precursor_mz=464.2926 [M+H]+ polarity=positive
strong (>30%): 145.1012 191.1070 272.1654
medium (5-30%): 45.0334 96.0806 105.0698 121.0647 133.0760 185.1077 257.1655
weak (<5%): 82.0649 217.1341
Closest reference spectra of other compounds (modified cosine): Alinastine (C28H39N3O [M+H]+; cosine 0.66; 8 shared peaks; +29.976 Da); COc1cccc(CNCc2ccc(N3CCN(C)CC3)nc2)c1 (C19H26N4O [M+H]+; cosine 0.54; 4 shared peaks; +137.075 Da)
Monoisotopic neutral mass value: 463.2835
Determine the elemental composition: C28H37N3O3
Into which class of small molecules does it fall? Benzimidazoles
Does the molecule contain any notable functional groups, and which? carboxylic acid, tertiary amine, benzene ring, piperidine, imidazole
What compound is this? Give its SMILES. CC(C)(C(=O)O)c1ccc(CCN2CCC(c3nc4ccccc4n3CCOCC)CC2)cc1
Proposed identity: Bilastine
Instrument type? Orbitrap ID-X
Energy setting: NCE 60%
